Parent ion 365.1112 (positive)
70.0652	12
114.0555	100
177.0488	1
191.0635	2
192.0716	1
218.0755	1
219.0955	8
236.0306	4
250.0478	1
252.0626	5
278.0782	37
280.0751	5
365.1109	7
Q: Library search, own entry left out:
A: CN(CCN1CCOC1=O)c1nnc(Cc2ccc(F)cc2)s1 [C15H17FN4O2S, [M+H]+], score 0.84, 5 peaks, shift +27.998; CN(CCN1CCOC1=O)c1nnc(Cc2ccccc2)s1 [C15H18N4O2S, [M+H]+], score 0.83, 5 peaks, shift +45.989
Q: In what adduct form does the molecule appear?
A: [M+H]+
Q: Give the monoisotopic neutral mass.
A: 364.1028
Q: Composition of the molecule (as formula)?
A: C16H20N4O2S2
Q: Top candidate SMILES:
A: s1c2c(c3c(N)nc(SCCN4CCOC4=O)nc13)CCC(C)C2
Q: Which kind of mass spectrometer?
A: Bruker timsTOF Pro 2
Q: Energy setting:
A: 40 eV
Q: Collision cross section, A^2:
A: 183.2
